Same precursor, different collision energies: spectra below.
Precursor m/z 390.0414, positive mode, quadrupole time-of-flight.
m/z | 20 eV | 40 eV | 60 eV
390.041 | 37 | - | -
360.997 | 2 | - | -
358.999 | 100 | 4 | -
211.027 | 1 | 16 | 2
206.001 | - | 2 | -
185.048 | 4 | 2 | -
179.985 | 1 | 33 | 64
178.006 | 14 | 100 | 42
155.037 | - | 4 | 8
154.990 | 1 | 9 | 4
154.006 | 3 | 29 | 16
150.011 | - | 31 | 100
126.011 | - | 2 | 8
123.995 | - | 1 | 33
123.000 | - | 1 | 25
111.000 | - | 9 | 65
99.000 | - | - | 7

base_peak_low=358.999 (C17H9Cl2N2O3+); base_peak_high=150.011 (C8H5ClN+)
1. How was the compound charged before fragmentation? [M+H]+
2. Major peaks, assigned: 358.999 C17H9Cl2N2O3+, 211.027 C9H8ClN2O2+, 179.985 C8H3ClNO2+, 178.006 C9H5ClNO+, 154.006 C7H5ClNO+, 150.011 C8H5ClN+, 123.995 C6H3ClN+, 123.000 C7H4Cl+
3. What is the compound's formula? C18H13Cl2N3O3
4. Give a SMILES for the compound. c1c(-c2cccc(Cl)c2)noc1C(=O)Nc1ccc(C(=O)NC)c(Cl)c1
